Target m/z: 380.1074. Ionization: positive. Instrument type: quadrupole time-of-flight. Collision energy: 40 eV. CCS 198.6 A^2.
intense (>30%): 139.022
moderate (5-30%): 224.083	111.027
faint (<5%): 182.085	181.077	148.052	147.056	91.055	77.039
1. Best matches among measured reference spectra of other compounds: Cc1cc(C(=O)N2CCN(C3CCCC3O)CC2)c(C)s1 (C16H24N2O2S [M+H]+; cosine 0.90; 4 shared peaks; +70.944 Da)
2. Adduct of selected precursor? [M+H]+
3. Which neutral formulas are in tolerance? C13H23ClN5O2PS (+0.7 ppm), C20H17N3O3S (+2.8 ppm), C16H23ClFNO4S (-5.0 ppm); 136 CHNOPSFCl formulas within 10 ppm
4. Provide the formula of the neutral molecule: C20H17N3O3S
5. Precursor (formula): C20H18N3O3S+
6. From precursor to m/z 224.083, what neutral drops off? C7H8O2S
7. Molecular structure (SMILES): Cc1ccc(S(=O)(=O)c2ccc(Cn3nc4ccccn4c3=O)cc2)cc1
